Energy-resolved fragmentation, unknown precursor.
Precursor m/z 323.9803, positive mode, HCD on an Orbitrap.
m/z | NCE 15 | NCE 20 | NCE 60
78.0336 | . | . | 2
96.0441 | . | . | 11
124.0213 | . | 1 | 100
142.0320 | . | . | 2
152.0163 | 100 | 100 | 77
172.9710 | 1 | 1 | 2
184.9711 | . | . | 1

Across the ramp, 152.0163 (C7H6NOS+) is the base peak at the low end and 124.0213 (C6H6NS+) at the high end.
Question: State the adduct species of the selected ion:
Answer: [M+H]+
Question: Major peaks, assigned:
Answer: 152.0163 C7H6NOS+, 124.0213 C6H6NS+
Question: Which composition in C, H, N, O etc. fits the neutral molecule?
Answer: C12H10BrN3OS
Question: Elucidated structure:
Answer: c1nc(NC(=O)CSc2ccccn2)ccc1Br
